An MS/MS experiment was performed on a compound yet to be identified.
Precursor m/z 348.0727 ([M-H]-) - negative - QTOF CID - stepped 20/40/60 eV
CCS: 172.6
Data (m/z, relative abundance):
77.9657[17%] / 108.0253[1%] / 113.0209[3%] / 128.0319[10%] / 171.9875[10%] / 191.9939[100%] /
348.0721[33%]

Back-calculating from [M-H]-, 348.0727 + 1.0073 yields a neutral mass of 349.0800 Da.
Of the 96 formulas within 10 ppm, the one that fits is C14H17F2NO5S (+1.2 ppm, RDBE 6).
Main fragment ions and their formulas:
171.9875 C6H3FNO2S-, loss of C8H13FO3
113.0209 C6H3F2-, loss of C8H13NO5S
77.9657 NO2S-, loss of C14H16F2O3
Result: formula C14H17F2NO5S, SMILES O=C(O)C(CNS(=O)(=O)c1cccc(F)c1F)C1CCOCC1
